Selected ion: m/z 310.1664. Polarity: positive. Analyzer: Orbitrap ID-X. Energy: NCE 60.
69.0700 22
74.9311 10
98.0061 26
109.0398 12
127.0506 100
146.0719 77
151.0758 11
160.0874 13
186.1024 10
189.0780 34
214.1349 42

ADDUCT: [M+H]+
CANDIDATE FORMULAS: C9H21ClFN9 (-0.4 ppm), C17H19N5O (+0.5 ppm), C15H24N3O2P (-4.8 ppm); 11 CHNOPSFCl formulas within 5 ppm
FORMULA: C17H19N5O
